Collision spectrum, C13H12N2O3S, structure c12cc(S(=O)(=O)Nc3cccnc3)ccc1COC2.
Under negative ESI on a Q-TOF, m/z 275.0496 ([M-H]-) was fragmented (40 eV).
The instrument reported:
93.045, 100
92.038, 68
275.049, 61
273.033, 49
181.077, 48
183.092, 29
246.047, 26
91.030, 23
182.084, 23
209.072, 17
156.000, 12
247.055, 11
